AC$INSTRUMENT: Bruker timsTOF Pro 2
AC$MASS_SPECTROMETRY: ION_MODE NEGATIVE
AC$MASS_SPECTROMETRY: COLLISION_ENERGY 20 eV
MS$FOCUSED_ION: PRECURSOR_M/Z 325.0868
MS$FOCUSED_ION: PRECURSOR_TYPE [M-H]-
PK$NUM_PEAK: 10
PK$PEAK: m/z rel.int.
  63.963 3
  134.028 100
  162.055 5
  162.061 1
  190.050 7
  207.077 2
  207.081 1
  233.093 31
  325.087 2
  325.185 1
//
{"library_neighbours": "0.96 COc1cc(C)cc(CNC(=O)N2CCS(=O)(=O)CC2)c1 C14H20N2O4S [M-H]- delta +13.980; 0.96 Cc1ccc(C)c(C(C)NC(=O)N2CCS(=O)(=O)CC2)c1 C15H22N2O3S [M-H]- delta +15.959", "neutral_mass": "326.0936", "candidate_formulas": "C14H18N2O5S (+1.3 ppm), C12H20FO7P (+3.1 ppm), C11H22N2O5S2 (-9.0 ppm); 75 CHNOPSFCl formulas within 10 ppm", "formula": "C14H18N2O5S", "precursor_ion": "C14H17N2O5S-", "fragments": "233.093 C12H13N2O3-, 190.050 C10H8NO3-, 162.055 C9H8NO2-, 134.028 C4H8NO2S-", "groups": "sulfone; urea; benzene ring", "name": "N-[(2,3-dihydro-1,4-benzodioxin-6-yl)methyl]-1,1-dioxo-1lambda6-thiomorpholine-4-carboxamide", "smiles": "O=C(NCc1ccc2c(c1)OCCO2)N1CCS(=O)(=O)CC1"}
